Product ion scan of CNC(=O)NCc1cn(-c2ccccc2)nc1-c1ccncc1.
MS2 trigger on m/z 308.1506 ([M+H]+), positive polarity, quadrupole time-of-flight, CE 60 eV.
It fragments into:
S (>30%): 77.039 [C6H5+] / 79.042 [C5H5N+] / 104.050 / 117.058 / 131.061 / 142.053 [C9H6N2+] / 156.056 [C9H6N3+] / 157.064 / 193.087 / 204.082 / 206.084 / 232.087 [C15H10N3+] / 233.094 / 234.102 [C15H12N3+]
